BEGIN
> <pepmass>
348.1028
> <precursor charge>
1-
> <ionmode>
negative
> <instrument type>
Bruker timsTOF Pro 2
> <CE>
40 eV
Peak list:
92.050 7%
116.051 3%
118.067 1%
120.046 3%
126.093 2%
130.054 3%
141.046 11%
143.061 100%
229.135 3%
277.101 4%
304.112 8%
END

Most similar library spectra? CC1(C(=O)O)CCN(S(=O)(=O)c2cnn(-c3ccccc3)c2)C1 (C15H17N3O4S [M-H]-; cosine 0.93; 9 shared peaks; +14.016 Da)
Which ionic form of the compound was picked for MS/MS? [M-H]-
Which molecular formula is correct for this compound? C16H19N3O4S
What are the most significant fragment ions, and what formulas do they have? 304.112 C15H18N3O2S-, 143.061 C9H7N2-, 141.046 C9H5N2-
Hydrogen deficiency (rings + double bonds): 9
Functional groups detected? carboxylic acid, sulfonamide, benzene ring, piperidine, pyrazole
Connectivity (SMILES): O=C(O)CC1CCCCN1S(=O)(=O)c1cnn(-c2ccccc2)c1
Which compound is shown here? 2-{1-[(1-phenyl-1H-pyrazol-4-yl)sulfonyl]piperidin-2-yl}acetic acid
